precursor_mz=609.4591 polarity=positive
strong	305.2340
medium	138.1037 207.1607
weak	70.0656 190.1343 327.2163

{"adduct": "[2M+H]+", "formula": "C17H28N4O", "fragments": "305.2340 C17H29N4O+; 207.1607 C11H19N4+; 138.1037 C7H12N3+", "smiles": "CC(C)CCC(=O)N1CCCC1c1nnc2n1CCCCC2", "instrument": "Bruker timsTOF Pro 2", "collision_energy": "stepped 20/40/60 eV", "ccs": "252.4"}
